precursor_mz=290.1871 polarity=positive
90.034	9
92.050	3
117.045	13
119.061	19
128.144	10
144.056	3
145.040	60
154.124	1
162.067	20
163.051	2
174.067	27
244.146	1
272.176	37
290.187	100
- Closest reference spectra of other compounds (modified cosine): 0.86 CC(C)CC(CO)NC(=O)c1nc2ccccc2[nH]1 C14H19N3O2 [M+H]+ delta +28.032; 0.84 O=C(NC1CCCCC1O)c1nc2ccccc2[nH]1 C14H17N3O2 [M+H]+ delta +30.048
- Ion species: [M+H]+
- Best-fit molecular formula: C16H23N3O2
- Which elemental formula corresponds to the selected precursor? C16H24N3O2+
- Assign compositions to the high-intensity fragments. 272.176 C16H22N3O+, 174.067 C9H8N3O+, 162.067 C8H8N3O+, 145.040 C8H5N2O+, 128.144 C8H18N+, 119.061 C7H7N2+, 117.045 C7H5N2+
- Suggested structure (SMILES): CCC(CC)(CCO)CNC(=O)c1nc2ccccc2[nH]1
- Which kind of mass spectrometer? Bruker timsTOF Pro 2
- CE: 20/40/60 eV combined
- CCS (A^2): 170.5
